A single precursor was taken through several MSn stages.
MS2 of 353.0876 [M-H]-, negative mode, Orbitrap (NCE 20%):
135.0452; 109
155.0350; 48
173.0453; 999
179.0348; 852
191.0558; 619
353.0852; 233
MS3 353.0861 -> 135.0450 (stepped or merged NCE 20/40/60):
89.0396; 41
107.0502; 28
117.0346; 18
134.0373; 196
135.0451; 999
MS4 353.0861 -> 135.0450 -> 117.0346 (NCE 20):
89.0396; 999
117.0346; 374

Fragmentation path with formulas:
C16H17O9- -(C8H10O7)-> C8H7O2- -(H2O)-> C8H5O-
1. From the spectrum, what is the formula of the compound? C16H18O9
2. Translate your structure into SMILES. O=C(C=Cc1ccc(O)c(O)c1)OC1C(O)CC(O)(C(=O)O)CC1O
